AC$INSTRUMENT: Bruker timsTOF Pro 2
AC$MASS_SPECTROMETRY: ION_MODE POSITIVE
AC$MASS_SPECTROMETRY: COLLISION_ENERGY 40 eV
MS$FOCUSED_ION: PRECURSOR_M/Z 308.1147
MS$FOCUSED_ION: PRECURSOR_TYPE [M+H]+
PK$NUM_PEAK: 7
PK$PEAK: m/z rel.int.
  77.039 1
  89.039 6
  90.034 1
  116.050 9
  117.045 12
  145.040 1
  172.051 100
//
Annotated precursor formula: C16H14N5O2+. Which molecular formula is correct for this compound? C16H13N5O2. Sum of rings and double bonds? 13. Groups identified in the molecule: amide, benzene ring, pyridine. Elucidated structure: O=C(c1cnn(-c2ccccc2)n1)N1CCOc2ncccc21.
